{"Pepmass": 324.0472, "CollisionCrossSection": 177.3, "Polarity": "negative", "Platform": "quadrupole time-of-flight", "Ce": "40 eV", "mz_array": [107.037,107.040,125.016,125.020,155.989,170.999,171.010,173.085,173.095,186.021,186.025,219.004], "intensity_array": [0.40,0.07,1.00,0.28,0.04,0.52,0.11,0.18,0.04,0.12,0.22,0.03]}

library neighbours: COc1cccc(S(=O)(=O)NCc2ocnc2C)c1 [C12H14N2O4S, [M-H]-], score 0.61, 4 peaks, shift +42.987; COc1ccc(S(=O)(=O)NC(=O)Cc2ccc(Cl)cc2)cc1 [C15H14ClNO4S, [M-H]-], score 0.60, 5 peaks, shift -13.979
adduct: [M-H]-
formula: C15H16ClNO3S
smiles: COc1ccc(S(=O)(=O)NCCc2cccc(Cl)c2)cc1
